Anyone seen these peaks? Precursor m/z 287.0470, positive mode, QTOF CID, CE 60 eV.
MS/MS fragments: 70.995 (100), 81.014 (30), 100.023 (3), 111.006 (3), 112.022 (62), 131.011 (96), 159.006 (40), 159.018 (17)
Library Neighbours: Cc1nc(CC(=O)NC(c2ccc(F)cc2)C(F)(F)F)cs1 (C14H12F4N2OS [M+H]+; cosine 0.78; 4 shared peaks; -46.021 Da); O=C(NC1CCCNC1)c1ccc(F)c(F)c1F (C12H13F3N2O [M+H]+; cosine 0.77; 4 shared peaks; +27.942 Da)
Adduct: [M+H]+
Candidate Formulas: C11H14ClF3OS (-3.1 ppm), C12H9F3N2OS (+3.3 ppm), C10H6N8OS (+4.2 ppm), C10H16Cl2O5 (+7.8 ppm), C7H16ClN4O2PS (-8.0 ppm); 54 CHNOPSFCl formulas within 10 ppm
Formula: C12H9F3N2OS
Groups: amide, benzene ring, thiazole, aryl fluoride
Smiles: Cc1nc(CNC(=O)c2c(F)ccc(F)c2F)cs1
